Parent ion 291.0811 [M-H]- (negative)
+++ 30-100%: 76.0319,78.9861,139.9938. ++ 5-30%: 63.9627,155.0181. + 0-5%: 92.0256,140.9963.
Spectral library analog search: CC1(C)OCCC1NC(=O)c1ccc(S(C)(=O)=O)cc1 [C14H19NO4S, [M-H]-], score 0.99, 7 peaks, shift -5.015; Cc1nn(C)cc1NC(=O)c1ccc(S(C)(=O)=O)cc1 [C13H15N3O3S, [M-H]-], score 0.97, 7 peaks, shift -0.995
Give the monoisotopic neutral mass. 292.0882
Possible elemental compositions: C14H16N2O3S (+0.7 ppm), C17H12F4 (+3.0 ppm), C9H11F3N6O2 (-4.0 ppm); 48 CHNOPSFCl formulas within 10 ppm
Elemental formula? C14H16N2O3S
Functional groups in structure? amide; sulfone; benzene ring
Inferred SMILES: Cn1cccc1CNC(=O)c1ccc(S(C)(=O)=O)cc1
Instrument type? Bruker timsTOF Pro 2
Which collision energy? 60 eV
Collision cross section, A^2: 172.4
